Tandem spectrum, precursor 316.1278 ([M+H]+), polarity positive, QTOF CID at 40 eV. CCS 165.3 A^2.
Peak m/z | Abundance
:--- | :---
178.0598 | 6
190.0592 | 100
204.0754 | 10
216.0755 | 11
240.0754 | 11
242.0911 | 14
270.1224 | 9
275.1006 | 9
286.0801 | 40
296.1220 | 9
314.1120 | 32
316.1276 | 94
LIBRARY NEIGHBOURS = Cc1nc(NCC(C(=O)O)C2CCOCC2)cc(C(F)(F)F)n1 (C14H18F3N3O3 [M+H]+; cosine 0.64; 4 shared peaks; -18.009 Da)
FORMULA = C14H16F3N3O2
SMILES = Cc1cc(C(F)(F)F)nc(N2CCC3(CCOC3=O)CC2)n1
